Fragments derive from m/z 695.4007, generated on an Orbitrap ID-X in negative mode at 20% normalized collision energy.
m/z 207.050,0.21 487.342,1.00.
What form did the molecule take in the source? [M+HCOO]-. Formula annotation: C36H58O10. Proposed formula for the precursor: C37H59O12-. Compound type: Prenol lipids / Terpene glycosides. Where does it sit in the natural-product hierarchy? Terpenoids / Triterpenoids / Ursane and Taraxastane triterpenoids. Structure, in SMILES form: C1CC2(C)C(CC=C3C4C(C(=O)OC5OC(CO)C(O)C(O)C5O)(CCC(C)C4(C)O)CCC32C)C2(C)CC(O)C(O)C(C)(C)C12. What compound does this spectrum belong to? Rosamultin. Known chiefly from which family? Rosaceae.
